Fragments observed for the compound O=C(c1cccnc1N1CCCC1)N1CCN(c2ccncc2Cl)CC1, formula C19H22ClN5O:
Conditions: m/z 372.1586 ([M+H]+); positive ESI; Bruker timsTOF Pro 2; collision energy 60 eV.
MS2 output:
productMz 78.034 rel 9 annotation C5H4N+ | productMz 128.050 rel 12 annotation C9H6N+ | productMz 130.065 rel 41 annotation C9H8N+ | productMz 131.063 rel 11 | productMz 147.056 rel 13 annotation C8H7N2O+ | productMz 156.068 rel 52 annotation C10H8N2+ | productMz 157.076 rel 100 annotation C10H9N2+ | productMz 175.087 rel 22 annotation C10H11N2O+
Ion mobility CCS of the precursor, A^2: 190.7
